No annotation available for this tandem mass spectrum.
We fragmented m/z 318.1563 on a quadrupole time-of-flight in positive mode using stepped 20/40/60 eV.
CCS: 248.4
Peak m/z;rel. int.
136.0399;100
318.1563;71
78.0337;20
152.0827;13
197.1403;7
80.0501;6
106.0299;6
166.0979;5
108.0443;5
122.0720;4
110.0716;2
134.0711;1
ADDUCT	[M+H]+
FORMULA	C15H19N5O3
SMILES	COc1ncccc1C(=O)N(C)CC1OCCC1c1ncn[nH]1
